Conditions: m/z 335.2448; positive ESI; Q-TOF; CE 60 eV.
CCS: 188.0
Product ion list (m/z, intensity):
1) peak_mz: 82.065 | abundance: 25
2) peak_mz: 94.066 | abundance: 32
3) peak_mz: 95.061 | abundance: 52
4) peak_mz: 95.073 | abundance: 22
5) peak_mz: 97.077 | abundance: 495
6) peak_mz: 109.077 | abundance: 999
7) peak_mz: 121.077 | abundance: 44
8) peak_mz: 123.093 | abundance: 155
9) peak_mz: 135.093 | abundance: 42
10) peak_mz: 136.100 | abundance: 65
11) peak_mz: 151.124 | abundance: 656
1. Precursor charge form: [M+H]+
2. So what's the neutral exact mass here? 334.2369
3. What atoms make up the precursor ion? C18H31N4O2+
4. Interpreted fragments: 151.124 C9H15N2+, 136.100 C8H12N2+, 135.093 C8H11N2+, 123.093 C7H11N2+, 121.077 C7H9N2+, 109.077 C6H9N2+, 97.077 C5H9N2+, 95.061 C5H7N2+
5. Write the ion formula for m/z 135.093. C8H11N2+
6. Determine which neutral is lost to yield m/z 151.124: C9H16N2O2
7. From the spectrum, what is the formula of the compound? C18H30N4O2
8. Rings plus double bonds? 6
9. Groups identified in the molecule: amide, tertiary amine, piperazine, pyrazole
10. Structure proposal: Cn1cc(CN2CCN(C(=O)C3CCCO3)CC2)c(C(C)(C)C)n1
